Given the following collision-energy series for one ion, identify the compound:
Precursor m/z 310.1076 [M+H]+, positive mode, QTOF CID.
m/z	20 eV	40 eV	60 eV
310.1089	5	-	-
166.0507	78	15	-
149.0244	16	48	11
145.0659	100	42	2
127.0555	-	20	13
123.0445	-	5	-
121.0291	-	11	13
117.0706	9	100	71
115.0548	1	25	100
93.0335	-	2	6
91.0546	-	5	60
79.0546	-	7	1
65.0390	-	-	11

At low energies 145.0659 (C10H9O+) dominates the spectrum; 115.0548 (C9H7+) does so at high energies.
1. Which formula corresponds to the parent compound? C18H15NO4
2. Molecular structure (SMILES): O=C(O)c1ccc(C(=O)NCCc2cc3ccccc3o2)cc1
